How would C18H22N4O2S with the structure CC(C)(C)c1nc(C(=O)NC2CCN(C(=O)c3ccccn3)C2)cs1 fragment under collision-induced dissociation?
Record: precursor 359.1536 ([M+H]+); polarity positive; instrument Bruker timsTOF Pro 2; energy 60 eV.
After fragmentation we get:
(168.048,581) [C8H10NOS+]  (167.064,24) [C8H11N2S+]  (157.076,34) [C10H9N2+]  (111.986,98) [C4H2NOS+]  (106.029,141) [C6H4NO+]  (83.991,46) [C3H2NS+]  (78.034,999) [C5H4N+]  (70.066,22) [C4H8N+]
CCS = 191.0
